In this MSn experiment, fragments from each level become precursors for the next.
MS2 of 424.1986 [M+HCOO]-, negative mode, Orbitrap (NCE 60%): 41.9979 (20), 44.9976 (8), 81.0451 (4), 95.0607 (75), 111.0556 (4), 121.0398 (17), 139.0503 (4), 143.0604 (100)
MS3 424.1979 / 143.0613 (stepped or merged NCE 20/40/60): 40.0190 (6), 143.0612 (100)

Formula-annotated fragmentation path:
C22H26N5O4-, minus C13H19N3O4 gives C9H7N2-
{"formula": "C21H25N5O2", "smiles": "Cc1cc(CC(=O)NC2CC(Cn3ccnc3-c3ccccc3)CC2O)n[nH]1"}
